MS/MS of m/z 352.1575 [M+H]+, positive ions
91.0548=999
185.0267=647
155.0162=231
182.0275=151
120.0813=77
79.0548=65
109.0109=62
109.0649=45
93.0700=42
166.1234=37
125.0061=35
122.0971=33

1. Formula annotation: C18H25NO4S
2. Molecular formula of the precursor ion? C18H26NO4S+
3. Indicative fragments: 91.0548 = benzyl/tropylium
4. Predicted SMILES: C(OC)c1ccccc1S(=O)(=O)N1CC2(CCOCC2)C1C1CC1
5. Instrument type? Bruker timsTOF Pro 2
6. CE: 40 eV
7. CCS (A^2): 174.5
